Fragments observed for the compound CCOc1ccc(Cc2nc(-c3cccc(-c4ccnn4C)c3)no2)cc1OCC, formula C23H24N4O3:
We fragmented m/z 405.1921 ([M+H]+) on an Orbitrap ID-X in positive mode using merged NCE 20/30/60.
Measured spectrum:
105.0697 36 C8H9+
107.0490 46 C7H7O+
123.0439 999
131.0491 45 C9H7O+
135.0441 141 C8H7O2+
151.0752 478 C9H11O2+
157.0760 46 C10H9N2+
179.1065 339 C11H15O2+
184.0872 211
198.0902 44
199.0977 465 C11H11N4+
200.0821 58
225.0775 29 C12H9N4O+
227.1290 61
377.1604 86 C21H21N4O3+
405.1916 519 C23H25N4O3+
